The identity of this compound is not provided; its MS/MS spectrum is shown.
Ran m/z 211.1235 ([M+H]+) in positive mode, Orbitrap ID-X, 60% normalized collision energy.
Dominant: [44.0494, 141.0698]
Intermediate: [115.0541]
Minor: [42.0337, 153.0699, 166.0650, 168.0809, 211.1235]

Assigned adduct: [M+H]+. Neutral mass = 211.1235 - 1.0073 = 210.1162 Da.
Against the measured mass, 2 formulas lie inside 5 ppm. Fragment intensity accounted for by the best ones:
C14H14N2 +2.5 ppm, 100%
C11H15FN2O -2.9 ppm, 33%
The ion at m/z 166.0650 discriminates the candidates: C14H14N2 gives C12H8N+, while C11H15FN2O offers no subformula.
The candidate C14H14N2 wins on explained fragment intensity; error +2.5 ppm, RDBE 9.
Taking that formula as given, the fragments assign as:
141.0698 C11H9+, loss of C3H6N2
44.0494 C2H6N+, loss of C12H9N
Structural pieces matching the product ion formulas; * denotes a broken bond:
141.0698 *Cc1cccc2ccccc12
Hit: naphazoline, C14H14N2, c1ccc2c(CC3=NCCN3)cccc2c1
Which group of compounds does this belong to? Benzenoids > Naphthalenes
